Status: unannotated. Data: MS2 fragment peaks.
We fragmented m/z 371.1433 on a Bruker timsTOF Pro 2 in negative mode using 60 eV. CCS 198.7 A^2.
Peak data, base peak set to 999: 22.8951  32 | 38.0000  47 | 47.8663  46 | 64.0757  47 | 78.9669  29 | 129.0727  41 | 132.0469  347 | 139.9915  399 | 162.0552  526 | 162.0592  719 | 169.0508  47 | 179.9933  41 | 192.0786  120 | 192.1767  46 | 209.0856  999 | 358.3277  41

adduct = [M-H]-
formula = C20H24N2O3S
groups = amide; sulfonamide; benzene ring
smiles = c1ccc(S(=O)(=O)N2CCCCCC2)cc1C(=O)Nc1ccccc1C
